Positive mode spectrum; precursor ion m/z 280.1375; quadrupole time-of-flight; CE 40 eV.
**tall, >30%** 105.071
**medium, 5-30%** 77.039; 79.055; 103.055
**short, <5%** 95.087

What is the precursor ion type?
[M+H-H2O]+
What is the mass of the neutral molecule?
297.1399
What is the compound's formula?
C15H23NO3S
Top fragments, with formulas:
105.071 C8H9+, 103.055 C8H7+, 79.055 C6H7+
functional_groups:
alcohol; sulfonamide; benzene ring
Proposed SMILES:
C1CCCC(O)C(NS(=O)(=O)c2ccc(C)cc2C)C1
